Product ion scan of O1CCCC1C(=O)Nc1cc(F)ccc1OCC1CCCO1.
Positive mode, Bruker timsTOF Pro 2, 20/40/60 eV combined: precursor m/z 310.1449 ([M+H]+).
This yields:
m/z 212.109(1.00) = C11H15FNO2+|85.066(0.24) = C5H9O+|310.145(0.22) = C16H21FNO4+|71.050(0.17) = C4H7O+|226.089(0.11) = C11H13FNO3+|194.099(0.05) = C11H13FNO+|128.051(0.03) = C6H7FNO+|282.151(0.02) = C15H21FNO3+
